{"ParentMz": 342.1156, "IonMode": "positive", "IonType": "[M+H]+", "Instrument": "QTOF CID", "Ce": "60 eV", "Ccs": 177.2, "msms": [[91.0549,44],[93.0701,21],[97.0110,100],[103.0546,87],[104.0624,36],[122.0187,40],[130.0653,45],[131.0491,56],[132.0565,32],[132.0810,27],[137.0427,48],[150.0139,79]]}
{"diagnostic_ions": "91.0549 = benzyl/tropylium", "formula": "C19H19NO3S", "smiles": "Cc1ccsc1C1CC1C(=O)N1Cc2ccccc2CC1C(=O)O"}
